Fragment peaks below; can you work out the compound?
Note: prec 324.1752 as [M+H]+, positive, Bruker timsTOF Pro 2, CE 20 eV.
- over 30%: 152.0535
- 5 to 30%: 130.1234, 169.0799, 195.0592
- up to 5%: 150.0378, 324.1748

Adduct [M+H]+ -> M = 324.1752 - 1.0073 = 323.1679 Da
Note: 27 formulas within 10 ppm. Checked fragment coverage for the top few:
C16H25N3O2S +3.6 ppm, 100%
C11H23F2N7S -7.6 ppm, 82%
C13H21N7O3 -8.2 ppm, 85%
C9H22FN9OS +8.4 ppm, 87%
C21H25NS -8.8 ppm, 80%
Fragment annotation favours C16H25N3O2S, with a +3.6 ppm error and RDBE of 6.
MS2 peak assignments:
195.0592 C9H11N2OS+, loss of C7H15NO
169.0799 C8H13N2S+, loss of C8H13NO2
152.0535 C8H10NS+, loss of C8H16N2O2
150.0378 C8H8NS+, loss of C8H18N2O2
130.1234 C7H16NO+, loss of C9H10N2OS
Fragment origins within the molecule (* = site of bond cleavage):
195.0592 *C(=O)NC(c1ncc(C)s1)C1CC1
169.0799 *NC(c1ncc(C)s1)C1CC1
152.0535 *C(c1ncc(C)s1)C1CC1
150.0378 *C(c1ncc(C)s1)C1CC1
It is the C16H25N3O2S compound drawn as COCC1(CNC(=O)NC(c2ncc(C)s2)C2CC2)CCC1.
